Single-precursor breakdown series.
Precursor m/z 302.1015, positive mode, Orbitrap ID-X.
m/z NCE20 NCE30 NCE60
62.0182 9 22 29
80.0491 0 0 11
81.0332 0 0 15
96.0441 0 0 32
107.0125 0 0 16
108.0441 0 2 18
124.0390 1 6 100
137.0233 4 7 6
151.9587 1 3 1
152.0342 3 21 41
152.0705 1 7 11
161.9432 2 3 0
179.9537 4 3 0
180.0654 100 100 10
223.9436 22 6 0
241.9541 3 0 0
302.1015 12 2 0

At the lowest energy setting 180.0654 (C9H10NO3+) is the base peak; at the highest, 124.0390 (C6H6NO2+) is.
Adduct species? [M+H]+
What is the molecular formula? C16H15NO5
Propose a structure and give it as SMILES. CCOC(=O)c1ccc(Oc2ccc3c(c2)OCO3)c(N)c1
